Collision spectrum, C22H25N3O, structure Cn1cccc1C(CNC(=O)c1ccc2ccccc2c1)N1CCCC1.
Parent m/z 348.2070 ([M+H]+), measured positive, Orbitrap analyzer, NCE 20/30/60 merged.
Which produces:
Strong [above 30% of base peak]: m/z 155.0488 [C11H7O+], 277.1337 [C18H17N2O+]
Medium [5-30%]: m/z 145.0643
Weak [below 5%]: m/z 196.0756 [C13H10NO+]
